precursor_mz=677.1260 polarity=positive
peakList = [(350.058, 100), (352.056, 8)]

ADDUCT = [2M+Na]+
NEUTRAL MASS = 327.0678
FORMULA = C16H13N3O3S
INSTRUMENT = Bruker timsTOF Pro 2
COLLISION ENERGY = 20 eV
CCS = 256.8
